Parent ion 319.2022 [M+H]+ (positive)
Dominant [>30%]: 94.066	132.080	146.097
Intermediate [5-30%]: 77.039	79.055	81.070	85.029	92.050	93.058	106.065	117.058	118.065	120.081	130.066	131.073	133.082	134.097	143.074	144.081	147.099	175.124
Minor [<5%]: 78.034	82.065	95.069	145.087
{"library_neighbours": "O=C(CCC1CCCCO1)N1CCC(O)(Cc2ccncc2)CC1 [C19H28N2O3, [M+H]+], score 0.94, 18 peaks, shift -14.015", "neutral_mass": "318.1943", "formula": "C18H26N2O3", "fragments": "146.097 C10H12N+; 132.080 C9H10N+; 94.066 C6H8N+", "smiles": "O=C(CCC1CCCO1)N1CCC(O)(Cc2ccncc2)CC1", "name": "1-{4-hydroxy-4-[(pyridin-4-yl)methyl]piperidin-1-yl}-3-(oxolan-2-yl)propan-1-one", "instrument": "Bruker timsTOF Pro 2", "collision_energy": "60 eV", "ccs": "181.1"}
